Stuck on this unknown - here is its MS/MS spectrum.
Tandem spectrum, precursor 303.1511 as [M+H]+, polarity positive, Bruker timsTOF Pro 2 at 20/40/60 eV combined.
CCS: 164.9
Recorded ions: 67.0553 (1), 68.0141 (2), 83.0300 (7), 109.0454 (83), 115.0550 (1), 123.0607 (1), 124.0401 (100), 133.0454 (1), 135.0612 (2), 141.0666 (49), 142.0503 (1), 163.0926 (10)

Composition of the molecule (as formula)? C17H19FN2O2
Compound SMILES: CCc1ocnc1C(=O)NC1(Cc2cccc(F)c2)CCC1
